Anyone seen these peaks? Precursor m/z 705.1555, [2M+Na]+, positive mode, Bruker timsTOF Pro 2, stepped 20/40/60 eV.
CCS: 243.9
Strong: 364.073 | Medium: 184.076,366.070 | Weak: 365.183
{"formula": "C17H15N3O3S", "smiles": "C=CCn1cc(C(=O)NCc2nc(C(=O)O)cs2)c2ccccc21"}
